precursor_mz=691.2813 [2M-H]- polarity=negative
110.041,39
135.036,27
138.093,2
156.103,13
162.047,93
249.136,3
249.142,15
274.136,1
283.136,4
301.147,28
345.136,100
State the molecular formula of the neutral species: C17H19FN4O3. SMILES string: Fc1ccc(-n2ncc(C(=O)N3CCCCC3CCC(=O)O)n2)cc1. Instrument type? Bruker timsTOF Pro 2. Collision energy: 60 eV. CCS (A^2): 248.1.
